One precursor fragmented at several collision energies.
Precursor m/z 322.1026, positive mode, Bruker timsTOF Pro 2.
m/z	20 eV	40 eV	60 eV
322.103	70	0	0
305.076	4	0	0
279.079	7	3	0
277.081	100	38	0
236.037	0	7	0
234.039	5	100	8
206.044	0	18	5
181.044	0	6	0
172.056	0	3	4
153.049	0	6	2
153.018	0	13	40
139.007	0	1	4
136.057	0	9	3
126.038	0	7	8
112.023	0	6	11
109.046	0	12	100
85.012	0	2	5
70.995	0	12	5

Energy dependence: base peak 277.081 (C14H14FN2OS+) at low CE -> 109.046 (C7H6F+) at high CE.
adduct: [M+H]+
formula: C15H16FN3O2S
name: 2-({2-[(4-fluorophenyl)methyl]-4-methyl-1,3-thiazol-5-yl}formamido)propanamide
smiles: Cc1nc(Cc2ccc(F)cc2)sc1C(=O)NC(C)C(N)=O
